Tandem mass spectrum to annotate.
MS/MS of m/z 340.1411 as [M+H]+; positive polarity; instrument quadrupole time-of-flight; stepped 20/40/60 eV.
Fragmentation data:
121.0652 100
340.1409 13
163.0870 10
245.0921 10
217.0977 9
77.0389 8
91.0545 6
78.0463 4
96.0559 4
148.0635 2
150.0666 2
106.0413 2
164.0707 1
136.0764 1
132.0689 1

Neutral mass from [M+H]+: 340.1411 - 1.0073 = 339.1338 Da.
The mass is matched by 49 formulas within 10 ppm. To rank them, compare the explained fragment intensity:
C14H18FN5O4 -1.4 ppm, 100%
C17H17N5O3 +2.0 ppm, 100%
C15H22N3O4P -2.9 ppm, 100%
C12H18ClN9O +4.5 ppm, 100%
C11H18N9O2P +5.1 ppm, 100%
Equal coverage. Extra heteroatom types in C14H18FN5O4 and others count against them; C17H17N5O3 stands (+2.0 ppm, RDBE 12).
Interpreting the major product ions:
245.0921 C13H13N2O3+, loss of C4H5N3
217.0977 C12H13N2O2+, loss of C5H5N3O
163.0870 C9H11N2O+, loss of C8H7N3O2
121.0652 C8H9O+, loss of C9H9N5O2; methoxybenzyl
91.0545 C7H7+, loss of C10H11N5O3; benzyl/tropylium
78.0463 C6H6+, loss of C11H12N5O3
77.0389 C6H5+, loss of C11H13N5O3; phenyl
Possible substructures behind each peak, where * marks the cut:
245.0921 *C(=O)CC(*)c1nc(Cc2ccc(OC)cc2)no1
121.0652 *Cc1ccc(OC)cc1
91.0545 *Cc1ccc(*)cc1
78.0463 *c1ccc(*)cc1
Formula C17H17N5O3 - structure c1cc(OC)ccc1Cc1noc(C2CC(=O)N(c3cn[nH]c3)C2)n1.
Chiral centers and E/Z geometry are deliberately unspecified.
